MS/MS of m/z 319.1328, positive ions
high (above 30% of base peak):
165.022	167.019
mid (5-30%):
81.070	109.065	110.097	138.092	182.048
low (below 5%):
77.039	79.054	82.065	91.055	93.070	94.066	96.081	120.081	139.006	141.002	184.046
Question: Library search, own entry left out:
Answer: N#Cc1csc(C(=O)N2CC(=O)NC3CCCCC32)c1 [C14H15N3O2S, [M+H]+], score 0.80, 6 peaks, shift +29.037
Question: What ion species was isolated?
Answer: [M+H]+
Question: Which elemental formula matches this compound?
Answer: C16H19ClN4O
Question: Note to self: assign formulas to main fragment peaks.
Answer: 182.048 C8H9ClN3+, 165.022 C8H6ClN2+, 138.092 C8H12NO+, 120.081 C8H10N+, 110.097 C7H12N+, 109.065 C7H9O+, 81.070 C6H9+, 79.054 C6H7+
Question: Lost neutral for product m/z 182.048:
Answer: C8H11NO
Question: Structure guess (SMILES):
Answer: C1CC2(CCN1)CC2C(=O)NCc1cn2cc(Cl)ccc2n1
Question: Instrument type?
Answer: Bruker timsTOF Pro 2
Question: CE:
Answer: 40 eV
Question: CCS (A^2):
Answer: 179.3
